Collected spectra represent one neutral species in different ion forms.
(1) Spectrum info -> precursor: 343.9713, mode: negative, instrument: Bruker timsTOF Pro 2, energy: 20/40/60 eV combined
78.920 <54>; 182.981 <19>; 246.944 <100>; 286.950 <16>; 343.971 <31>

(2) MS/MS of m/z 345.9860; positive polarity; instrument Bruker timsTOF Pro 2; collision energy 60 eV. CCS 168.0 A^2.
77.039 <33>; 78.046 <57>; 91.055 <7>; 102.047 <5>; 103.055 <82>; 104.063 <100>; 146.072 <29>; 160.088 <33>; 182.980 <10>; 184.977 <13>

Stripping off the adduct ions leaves 344.9786 from 343.9713 as [M-H]-; 344.9787 from 345.9860 as [M+H]+.
What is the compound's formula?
C11H12BrN3O3S
Interpreted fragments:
from the [M-H]- precursor, 246.944 C8H8BrO2S-, 182.981 C8H8Br-, 78.920 Br-
Exam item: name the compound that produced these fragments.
4-bromo-2,5-dimethyl-N-(5-methyl-1,2,4-oxadiazol-3-yl)benzene-1-sulfonamide
SMILES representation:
Cc1nc(NS(=O)(=O)c2cc(C)c(Br)cc2C)no1
